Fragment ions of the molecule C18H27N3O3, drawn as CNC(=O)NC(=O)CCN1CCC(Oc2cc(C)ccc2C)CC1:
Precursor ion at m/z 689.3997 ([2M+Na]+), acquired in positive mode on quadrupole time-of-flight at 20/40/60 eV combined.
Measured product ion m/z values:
major [> 30 %] | 356.1950 [C18H27N3NaO3+]
moderate [5–30 %] | 325.1520 [C17H22N2NaO3+] / 218.1545 [C14H20NO+]
minor [≤ 5 %] | 303.1698 [C17H23N2O3+]
CCS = 268.7
